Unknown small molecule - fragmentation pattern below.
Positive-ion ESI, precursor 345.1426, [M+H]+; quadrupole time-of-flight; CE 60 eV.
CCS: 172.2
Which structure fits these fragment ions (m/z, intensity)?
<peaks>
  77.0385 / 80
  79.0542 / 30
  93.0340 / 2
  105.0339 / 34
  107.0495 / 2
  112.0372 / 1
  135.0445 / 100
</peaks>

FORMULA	C16H19F3N2O3
GROUPS	lactam; tertiary amine; benzene ring; trifluoromethyl
SMILES	N1(CC(F)(F)F)CCC(N(CC)Cc2cccc3c2OCO3)C1=O
